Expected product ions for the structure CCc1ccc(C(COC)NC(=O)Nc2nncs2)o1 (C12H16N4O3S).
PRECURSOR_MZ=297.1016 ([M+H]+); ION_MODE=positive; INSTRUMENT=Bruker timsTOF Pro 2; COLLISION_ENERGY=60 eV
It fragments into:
75.002 ... 0.09; 77.039 ... 0.15 (C6H5+); 79.055 ... 0.04 (C6H7+); 84.986 ... 0.05 (C2HN2S+); 85.029 ... 0.15 (C4H5O2+)
85.970 ... 0.05; 91.055 ... 0.15 (C7H7+); 93.070 ... 0.04 (C7H9+); 102.012 ... 1.00 (C2H4N3S+); 109.065 ... 0.07 (C7H9O+)
123.082 ... 0.05 (C8H11O+); 127.992 ... 0.26 (C3H2N3OS+)
Ion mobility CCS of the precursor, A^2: 249.3
